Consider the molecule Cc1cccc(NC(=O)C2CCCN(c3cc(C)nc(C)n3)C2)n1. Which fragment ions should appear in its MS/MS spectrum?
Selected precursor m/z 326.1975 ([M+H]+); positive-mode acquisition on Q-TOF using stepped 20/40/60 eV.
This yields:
   ProductMz      int (%)
-------------------------
     84.0452            8
     92.0499            8
    107.0608            7
    109.0764           15
    121.0765            6
    125.0713           34
    136.0874            5
    162.1031            7
    190.1342           21
    200.1186            7
    218.1290           74
    326.1976          100
